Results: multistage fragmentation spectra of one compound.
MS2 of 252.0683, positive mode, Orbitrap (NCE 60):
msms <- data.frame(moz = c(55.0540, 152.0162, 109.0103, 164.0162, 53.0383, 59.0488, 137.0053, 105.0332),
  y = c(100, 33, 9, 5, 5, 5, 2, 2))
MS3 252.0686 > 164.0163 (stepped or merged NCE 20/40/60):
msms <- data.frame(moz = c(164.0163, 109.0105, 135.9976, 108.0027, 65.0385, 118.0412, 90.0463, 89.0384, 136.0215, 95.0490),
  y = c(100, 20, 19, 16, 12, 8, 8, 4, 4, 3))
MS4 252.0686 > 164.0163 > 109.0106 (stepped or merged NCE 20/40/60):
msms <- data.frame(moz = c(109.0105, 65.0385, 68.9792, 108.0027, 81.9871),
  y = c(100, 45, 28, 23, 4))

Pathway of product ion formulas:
C12H14NO3S+ -(C4H8O2)-> C8H6NOS+ -(C2HNO)-> C6H5S+
Question: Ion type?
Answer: [M+H]+
Question: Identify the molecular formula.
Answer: C12H13NO3S
Question: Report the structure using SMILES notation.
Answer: CC(C)C(C(=O)O)n1sc2ccccc2c1=O
